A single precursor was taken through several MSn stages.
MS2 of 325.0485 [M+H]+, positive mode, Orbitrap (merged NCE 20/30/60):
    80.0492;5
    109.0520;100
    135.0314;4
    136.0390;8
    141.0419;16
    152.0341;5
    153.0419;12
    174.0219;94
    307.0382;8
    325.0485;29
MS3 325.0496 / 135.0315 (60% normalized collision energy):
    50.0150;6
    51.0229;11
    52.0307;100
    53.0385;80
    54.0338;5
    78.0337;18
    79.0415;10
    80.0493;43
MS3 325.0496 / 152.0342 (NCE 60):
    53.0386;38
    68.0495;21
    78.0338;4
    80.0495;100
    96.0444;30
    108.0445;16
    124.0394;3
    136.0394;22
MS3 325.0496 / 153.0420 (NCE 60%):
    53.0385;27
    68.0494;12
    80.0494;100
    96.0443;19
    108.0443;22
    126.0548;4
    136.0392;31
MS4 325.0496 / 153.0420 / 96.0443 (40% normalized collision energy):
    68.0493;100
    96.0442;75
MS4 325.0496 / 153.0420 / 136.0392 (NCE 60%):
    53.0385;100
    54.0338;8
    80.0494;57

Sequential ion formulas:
C13H13N2O6S+, minus C6H8NO4S gives C7H5NO2+
C13H13N2O6S+, minus C6H7NO3S gives C7H6NO3+
C13H13N2O6S+, minus C6H6NO3S gives C7H7NO3+, minus C2HO2 gives C5H6NO+
C13H13N2O6S+, minus C6H6NO3S gives C7H7NO3+, minus HO gives C7H6NO2+
Q: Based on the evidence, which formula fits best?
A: C13H12N2O6S
Q: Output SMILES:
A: COc1cncc(S(=O)(=O)Nc2ccc(C(=O)O)cc2O)c1
